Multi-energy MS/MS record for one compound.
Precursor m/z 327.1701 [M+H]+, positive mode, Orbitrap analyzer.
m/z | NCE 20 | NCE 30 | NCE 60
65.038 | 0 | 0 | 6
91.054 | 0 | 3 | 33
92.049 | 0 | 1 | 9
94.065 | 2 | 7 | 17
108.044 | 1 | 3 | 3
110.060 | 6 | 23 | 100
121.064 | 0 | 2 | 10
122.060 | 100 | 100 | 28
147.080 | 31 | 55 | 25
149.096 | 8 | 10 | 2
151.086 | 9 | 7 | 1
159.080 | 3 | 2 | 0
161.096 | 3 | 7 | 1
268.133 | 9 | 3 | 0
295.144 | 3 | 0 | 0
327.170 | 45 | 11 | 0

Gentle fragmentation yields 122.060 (C7H8NO+) as the main ion, while stronger fragmentation makes 110.060 (C6H8NO+) the main ion.
Assigned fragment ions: 147.080 C10H11O+, 122.060 C7H8NO+, 121.064 C8H9O+, 110.060 C6H8NO+, 94.065 C6H8N+, 91.054 C7H7+. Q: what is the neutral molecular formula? C19H22N2O3. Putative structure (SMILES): COc1ccc(C2(C(=O)N(C)Cc3cccnc3OC)CC2)cc1. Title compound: 1-(4-METHOXYPHENYL)-N-[(2-METHOXYPYRIDIN-3-YL)METHYL]-N-METHYLCYCLOPROPANE-1-CARBOXAMIDE.
